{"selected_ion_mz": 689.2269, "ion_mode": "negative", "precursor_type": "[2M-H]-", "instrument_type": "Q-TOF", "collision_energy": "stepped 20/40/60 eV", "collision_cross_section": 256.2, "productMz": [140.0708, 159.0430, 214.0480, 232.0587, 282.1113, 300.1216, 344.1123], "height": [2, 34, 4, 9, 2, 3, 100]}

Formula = C16H18F3NO4
Smiles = c1(C(F)(F)F)ccc(CN(CC(=O)O)C(=O)C2CCCOC2)cc1
Name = 2-[1-(oxan-3-yl)-N-{[4-(trifluoromethyl)phenyl]methyl}formamido]acetic acid
